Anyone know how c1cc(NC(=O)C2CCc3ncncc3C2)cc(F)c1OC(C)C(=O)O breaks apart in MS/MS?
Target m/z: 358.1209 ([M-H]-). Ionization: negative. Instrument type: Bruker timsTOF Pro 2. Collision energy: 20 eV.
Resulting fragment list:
286.099	100
285.093	49
310.119	19
287.107	11
314.131	9
338.115	8
358.120	6
294.125	4
CCS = 199.4
